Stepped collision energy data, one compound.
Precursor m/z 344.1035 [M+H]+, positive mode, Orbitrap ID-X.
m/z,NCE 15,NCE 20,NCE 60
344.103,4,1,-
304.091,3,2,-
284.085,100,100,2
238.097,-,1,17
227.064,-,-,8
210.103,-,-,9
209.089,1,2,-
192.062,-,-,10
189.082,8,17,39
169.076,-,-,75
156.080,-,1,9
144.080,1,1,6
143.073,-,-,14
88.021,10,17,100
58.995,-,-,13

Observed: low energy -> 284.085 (C15H14N3OS+) base peak; high energy -> 88.021 (C3H6NS+) base peak.
Which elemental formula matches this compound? C15H16F3N3OS. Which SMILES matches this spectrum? O=C(NCCc1c(C(F)(F)F)[nH]c2ccccc12)C1CSCN1.
